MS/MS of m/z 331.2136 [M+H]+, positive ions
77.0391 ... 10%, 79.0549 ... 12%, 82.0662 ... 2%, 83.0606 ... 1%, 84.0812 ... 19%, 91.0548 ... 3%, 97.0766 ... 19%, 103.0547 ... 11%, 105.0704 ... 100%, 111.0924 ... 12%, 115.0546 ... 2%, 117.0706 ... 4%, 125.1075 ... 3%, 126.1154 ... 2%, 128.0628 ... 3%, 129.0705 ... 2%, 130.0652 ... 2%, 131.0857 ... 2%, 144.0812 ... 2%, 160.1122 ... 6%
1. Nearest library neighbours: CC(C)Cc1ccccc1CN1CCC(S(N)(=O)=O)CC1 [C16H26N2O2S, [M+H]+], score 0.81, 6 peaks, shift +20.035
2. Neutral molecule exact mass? 330.2056
3. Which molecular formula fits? C18H26N4O2
4. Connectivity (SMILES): COCc1noc(C(C)N2CCN(CCc3ccccc3)CC2)n1
5. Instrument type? Bruker timsTOF Pro 2
6. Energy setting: 60 eV
7. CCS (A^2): 177.7
